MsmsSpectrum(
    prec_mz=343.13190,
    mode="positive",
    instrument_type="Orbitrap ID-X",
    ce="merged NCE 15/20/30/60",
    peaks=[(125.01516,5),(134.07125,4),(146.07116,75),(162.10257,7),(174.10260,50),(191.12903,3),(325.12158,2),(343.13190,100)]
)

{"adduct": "[M+H]+", "neutral_mass": "342.1247", "formula": "C18H19ClN4O", "fragments": "174.10260 C10H12N3+; 162.10257 C9H12N3+; 146.07116 C8H8N3+; 134.07125 C7H8N3+; 125.01516 C7H6Cl+", "groups": "amide, benzene ring, pyridine, imidazole, aryl chloride", "smiles": "C(C)n1c(CCNC(=O)Cc2ccc(Cl)cc2)nc2cccnc21", "name": "2-(4-CHLOROPHENYL)-N-(2-{3-ETHYL-3H-IMIDAZO[4,5-B]PYRIDIN-2-YL}ETHYL)ACETAMIDE"}
